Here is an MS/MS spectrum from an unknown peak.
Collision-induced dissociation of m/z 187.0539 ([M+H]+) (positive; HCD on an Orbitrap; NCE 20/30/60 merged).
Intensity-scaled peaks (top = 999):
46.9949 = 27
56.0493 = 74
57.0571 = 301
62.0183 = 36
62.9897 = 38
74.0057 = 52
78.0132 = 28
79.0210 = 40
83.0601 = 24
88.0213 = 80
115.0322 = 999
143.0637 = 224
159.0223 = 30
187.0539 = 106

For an [M+H]+ ion, the uncharged species has mass 187.0539 - 1.0073 = 186.0466 Da.
With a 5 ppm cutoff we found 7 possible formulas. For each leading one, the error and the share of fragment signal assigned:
C7H10N2O2S +1.7 ppm, 100%
C15H6 -1.8 ppm, 2%
C4H11FN2O3S -4.4 ppm, 35%
C5H12FO4P +4.8 ppm, 64%
Assigned: C7H10N2O2S; ppm error +1.7; rings + double bonds 4.
My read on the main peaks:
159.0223 C5H7N2O2S+, loss of ethylene (C2H4)
143.0637 C6H11N2S+, loss of carbon dioxide (CO2)
115.0322 C4H7N2S+, loss of C3H4O2
Fragments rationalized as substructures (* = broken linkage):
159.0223 *OC(=O)n1ccn(C)c1=S
115.0322 *n1ccn(C)c1=S
What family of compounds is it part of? Organoheterocyclic compounds > Azoles > Imidazoles
The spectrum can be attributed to Carbimazole, C7H10N2O2S, CCOC(=O)n1ccn(C)c1=S.
